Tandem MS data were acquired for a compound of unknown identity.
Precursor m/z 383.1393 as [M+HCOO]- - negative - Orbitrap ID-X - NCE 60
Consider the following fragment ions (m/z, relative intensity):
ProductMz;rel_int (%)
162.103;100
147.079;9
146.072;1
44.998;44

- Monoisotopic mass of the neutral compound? 338.1413
- Can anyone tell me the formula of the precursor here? C16H23N4O5S-
- Elemental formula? C15H22N4O3S
- Structure, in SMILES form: C1CCCC1NC(=O)Nc1cc2c(cc1C)N(C)S(=O)(=O)N2C
